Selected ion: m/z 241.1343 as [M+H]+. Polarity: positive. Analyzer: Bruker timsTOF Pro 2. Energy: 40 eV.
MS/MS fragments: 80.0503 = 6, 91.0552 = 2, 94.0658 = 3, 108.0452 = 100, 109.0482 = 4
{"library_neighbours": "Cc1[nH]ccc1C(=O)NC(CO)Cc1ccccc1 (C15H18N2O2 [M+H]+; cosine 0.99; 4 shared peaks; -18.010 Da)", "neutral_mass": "240.1263", "candidate_formulas": "C15H16N2O (+3.2 ppm), C13H21O2P (-3.7 ppm), C14H21ClO (-4.5 ppm), C11H22ClFO2 (-9.2 ppm), C8H13FN8 (+9.6 ppm); 11 CHNOPSFCl formulas within 10 ppm", "formula": "C15H16N2O", "smiles": "Cc1cc(C(=O)N2CCC2c2ccccc2)c[nH]1"}
